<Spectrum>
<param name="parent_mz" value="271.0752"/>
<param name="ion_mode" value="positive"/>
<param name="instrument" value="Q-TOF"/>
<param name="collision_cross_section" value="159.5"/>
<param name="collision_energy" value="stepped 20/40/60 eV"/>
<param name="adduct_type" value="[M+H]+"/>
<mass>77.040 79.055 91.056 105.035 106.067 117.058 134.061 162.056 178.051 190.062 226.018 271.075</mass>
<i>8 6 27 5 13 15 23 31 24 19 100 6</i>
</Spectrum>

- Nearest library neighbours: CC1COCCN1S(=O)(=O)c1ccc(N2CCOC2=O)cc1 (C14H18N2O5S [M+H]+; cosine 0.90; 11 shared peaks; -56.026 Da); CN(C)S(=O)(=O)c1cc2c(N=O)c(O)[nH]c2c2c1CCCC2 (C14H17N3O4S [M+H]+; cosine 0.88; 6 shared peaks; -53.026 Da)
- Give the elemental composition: C11H14N2O4S
- Formula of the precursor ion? C11H15N2O4S+
- Diagnostic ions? 77.040 = phenyl
- Groups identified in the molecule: sulfonamide, carbamate, benzene ring
- Which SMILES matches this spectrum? CN(C)S(=O)(=O)c1ccc(N2CCOC2=O)cc1
